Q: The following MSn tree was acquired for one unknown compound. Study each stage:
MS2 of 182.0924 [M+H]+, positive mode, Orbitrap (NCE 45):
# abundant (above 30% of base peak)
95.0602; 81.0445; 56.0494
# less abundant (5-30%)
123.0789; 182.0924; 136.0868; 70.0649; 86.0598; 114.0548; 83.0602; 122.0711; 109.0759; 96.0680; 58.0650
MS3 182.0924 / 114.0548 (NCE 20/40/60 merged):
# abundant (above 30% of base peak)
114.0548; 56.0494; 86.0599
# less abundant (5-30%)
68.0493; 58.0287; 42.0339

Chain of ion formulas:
C8H12N3O2+, minus C3H4N2 gives C5H8NO2+
Q: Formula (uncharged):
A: C8H11N3O2
Q: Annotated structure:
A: O=C(O)CN1CCn2ccnc2C1
